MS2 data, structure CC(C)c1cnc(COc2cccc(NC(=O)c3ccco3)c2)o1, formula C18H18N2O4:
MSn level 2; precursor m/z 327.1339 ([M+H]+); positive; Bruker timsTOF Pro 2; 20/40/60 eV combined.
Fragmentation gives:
m/z | RA
124.077 | 100
327.135 | 48
82.065 | 18
204.066 | 16
96.081 | 13
95.013 | 10
309.124 | 10
94.066 | 9
81.057 | 8
80.050 | 8
79.055 | 6
110.061 | 5
68.050 | 4
77.039 | 3
239.082 | 3
